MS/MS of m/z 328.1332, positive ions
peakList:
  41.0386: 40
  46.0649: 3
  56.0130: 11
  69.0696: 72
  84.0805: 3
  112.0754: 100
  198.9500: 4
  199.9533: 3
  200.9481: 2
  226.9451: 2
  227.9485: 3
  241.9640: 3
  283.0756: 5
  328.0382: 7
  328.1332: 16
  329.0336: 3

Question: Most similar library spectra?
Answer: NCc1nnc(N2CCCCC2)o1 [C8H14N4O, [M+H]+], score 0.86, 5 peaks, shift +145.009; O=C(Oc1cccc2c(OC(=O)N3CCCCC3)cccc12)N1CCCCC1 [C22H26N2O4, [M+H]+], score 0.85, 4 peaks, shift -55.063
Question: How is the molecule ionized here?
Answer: [M+H]+
Question: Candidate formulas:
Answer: C22H17NO2 (0.0 ppm), C13H19FN5O2P (-0.4 ppm), C14H21N3O4S (+2.0 ppm), C9H19ClF5N5 (+3.1 ppm), C12H23FNO6P (+3.7 ppm); 27 CHNOPSFCl formulas within 5 ppm
Question: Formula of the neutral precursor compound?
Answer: C14H21N3O4S
Question: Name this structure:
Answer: 3-((Dimethylsulfamoyl)amino)phenyl piperidine-1-carboxylate
Question: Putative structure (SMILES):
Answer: CN(C)S(=O)(=O)Nc1cccc(OC(=O)N2CCCCC2)c1
Question: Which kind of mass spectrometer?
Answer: Orbitrap ID-X, MSn scans merged into one pseudo-MS2
Question: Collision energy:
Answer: stepped or merged NCE 20/30/40/60
